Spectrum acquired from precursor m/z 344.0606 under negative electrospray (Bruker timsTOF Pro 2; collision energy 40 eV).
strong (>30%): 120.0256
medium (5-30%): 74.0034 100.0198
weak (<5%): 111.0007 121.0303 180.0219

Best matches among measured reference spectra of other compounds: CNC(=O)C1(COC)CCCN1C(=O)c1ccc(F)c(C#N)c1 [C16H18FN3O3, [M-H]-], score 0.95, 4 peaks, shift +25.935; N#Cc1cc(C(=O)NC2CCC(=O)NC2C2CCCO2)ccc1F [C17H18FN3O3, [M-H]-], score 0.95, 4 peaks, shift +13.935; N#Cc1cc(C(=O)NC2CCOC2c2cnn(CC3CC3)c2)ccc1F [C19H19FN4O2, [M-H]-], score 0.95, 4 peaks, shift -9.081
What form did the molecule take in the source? [M-H]-
Write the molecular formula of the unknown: C17H13ClFN3O2
Key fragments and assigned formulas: 180.0219 C9H7ClNO-; 120.0256 C7H3FN-; 111.0007 C6H4Cl-; 100.0198 C7H2N-
Contained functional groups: amide; nitrile; benzene ring; aryl fluoride; aryl chloride
Structure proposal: CC(NC(=O)c1ccc(F)c(C#N)c1)(C(N)=O)c1cccc(Cl)c1
